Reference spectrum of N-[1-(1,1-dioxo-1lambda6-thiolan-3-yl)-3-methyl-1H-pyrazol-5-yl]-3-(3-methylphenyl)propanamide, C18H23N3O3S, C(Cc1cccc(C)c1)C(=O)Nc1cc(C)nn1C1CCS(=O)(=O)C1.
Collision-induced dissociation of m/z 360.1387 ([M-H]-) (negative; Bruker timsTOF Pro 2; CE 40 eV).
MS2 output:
strong (>30%): 96.057 [C4H6N3-]
medium (5-30%): 242.132 145.065 [C10H9O-]
weak (<5%): 117.071 [C9H9-]
